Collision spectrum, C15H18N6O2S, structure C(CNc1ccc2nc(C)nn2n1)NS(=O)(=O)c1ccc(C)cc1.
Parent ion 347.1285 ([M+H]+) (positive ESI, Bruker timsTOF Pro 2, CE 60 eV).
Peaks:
(79.0302 6)
(79.0424 15)
(91.0549 13) = C7H7+
(93.0453 7)
(95.0487 5)
(105.0452 15)
(106.0525 20)
(133.0512 6) = C6H5N4+
(134.0592 63)
(135.0670 100) = C6H7N4+
(150.0782 7) = C6H8N5+
(162.0781 80) = C7H8N5+
(191.1050 15) = C8H11N6+
